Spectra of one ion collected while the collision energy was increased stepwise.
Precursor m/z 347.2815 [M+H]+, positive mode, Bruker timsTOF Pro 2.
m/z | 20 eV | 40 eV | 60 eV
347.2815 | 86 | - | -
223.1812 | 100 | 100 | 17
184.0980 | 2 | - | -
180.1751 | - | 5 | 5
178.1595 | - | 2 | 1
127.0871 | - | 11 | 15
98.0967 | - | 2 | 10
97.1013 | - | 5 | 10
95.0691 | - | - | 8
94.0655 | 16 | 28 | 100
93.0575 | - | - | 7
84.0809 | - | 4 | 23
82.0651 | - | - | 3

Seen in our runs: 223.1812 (C13H23N2O+) tops the low-energy scan, 94.0655 (C6H8N+) tops the high-energy scan.
1. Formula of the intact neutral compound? C20H34N4O
2. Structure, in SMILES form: CN(Cc1cccn1C)C(=O)NC1CCN(CC2CCCCC2)CC1
3. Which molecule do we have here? 1-[1-(cyclohexylmethyl)piperidin-4-yl]-3-methyl-3-[(1-methyl-1H-pyrrol-2-yl)methyl]urea
